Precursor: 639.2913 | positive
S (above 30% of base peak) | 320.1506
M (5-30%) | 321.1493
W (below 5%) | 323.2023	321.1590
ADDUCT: [2M+H]+
NEUTRAL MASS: 319.1433
FORMULA: C18H17N5O
FRAGMENTS: 320.1506 C18H18N5O+
INSTRUMENT: Bruker timsTOF Pro 2
COLLISION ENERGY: 20 eV
CCS: 231.2
